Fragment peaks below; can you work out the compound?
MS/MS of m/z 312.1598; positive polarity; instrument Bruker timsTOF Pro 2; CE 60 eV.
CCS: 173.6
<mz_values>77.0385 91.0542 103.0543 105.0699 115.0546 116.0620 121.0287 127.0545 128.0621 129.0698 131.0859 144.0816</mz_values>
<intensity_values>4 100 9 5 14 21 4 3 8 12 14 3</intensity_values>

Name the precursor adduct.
[M+H]+
Q: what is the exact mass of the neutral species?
311.1521
Main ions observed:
131.0859 C10H11+, 129.0698 C10H9+, 116.0620 C9H8+, 115.0546 C9H7+, 91.0542 C7H7+
What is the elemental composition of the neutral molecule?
C19H21NO3
How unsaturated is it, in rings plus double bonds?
10
Structure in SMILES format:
O=C(O)c1ccccc1OCCN1CCC(c2ccccc2)C1
